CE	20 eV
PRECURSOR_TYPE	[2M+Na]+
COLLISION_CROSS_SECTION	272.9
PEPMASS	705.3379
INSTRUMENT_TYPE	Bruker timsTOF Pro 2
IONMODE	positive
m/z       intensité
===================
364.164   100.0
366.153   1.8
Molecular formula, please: C19H23N3O3
Formula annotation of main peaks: 364.164 C19H23N3NaO3+
